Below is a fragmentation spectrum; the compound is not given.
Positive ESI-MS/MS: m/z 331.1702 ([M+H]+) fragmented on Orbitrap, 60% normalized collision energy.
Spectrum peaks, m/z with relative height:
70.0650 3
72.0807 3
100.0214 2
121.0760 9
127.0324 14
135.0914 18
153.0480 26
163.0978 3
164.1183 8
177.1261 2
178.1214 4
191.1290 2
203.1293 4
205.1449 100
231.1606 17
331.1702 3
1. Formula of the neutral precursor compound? C16H22N6S
2. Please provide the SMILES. Cc1nc(N2CCCC2)cc(N2CCN(c3nccs3)CC2)n1
